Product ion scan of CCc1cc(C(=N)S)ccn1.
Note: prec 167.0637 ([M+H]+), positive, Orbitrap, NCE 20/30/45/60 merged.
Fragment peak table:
62.0182 2
93.0569 3 C6H7N+
106.0647 11 C7H8N+
107.0726 46 C7H9N+
118.0522 5 C7H6N2+
125.0290 15
133.0757 11 C8H9N2+
134.0837 7 C8H10N2+
140.0527 35
167.0637 100 C8H11N2S+
